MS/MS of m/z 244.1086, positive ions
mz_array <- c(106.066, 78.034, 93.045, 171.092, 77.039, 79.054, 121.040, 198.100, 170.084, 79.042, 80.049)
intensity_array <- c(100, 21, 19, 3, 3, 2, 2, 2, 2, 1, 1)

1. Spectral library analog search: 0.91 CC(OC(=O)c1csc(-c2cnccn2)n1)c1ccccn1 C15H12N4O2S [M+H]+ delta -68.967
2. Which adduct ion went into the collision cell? [M+H]+
3. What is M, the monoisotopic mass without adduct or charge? 243.1008
4. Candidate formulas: C7H19Cl2N5 (-1.8 ppm), C13H13N3O2 (+2.2 ppm), C9H19ClFNO3 (-10.0 ppm); 14 CHNOPSFCl formulas within 10 ppm
5. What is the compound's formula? C13H13N3O2
6. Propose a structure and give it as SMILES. CC(Nc1cccc(C(=O)O)n1)c1ccccn1
7. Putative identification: 6-{[1-(pyridin-2-yl)ethyl]amino}pyridine-2-carboxylic acid
8. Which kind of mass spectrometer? Bruker timsTOF Pro 2
9. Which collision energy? 40 eV
10. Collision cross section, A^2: 147.6
